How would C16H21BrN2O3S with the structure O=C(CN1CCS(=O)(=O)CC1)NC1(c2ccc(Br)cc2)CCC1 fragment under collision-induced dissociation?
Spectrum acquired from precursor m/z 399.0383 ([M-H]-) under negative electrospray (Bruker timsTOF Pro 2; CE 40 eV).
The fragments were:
78.9187   5 Br-, 252.9979   100 C10H10BrN2O-, 279.0119   23, 281.0310   7 C12H14BrN2O-, 294.0431   2, 307.0454   14 C14H16BrN2O-, 307.0584   2 C15H18BrNO-
